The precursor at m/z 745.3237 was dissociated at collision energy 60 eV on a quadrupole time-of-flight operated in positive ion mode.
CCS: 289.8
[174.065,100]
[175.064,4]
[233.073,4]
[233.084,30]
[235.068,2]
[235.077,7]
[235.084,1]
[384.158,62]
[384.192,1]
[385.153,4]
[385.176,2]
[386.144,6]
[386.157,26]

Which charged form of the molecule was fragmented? [2M+Na]+. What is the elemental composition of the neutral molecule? C18H24ClN5O. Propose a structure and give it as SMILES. CC(C)n1ccc(NC(=O)N2CCN(Cc3ccc(Cl)cc3)CC2)n1.
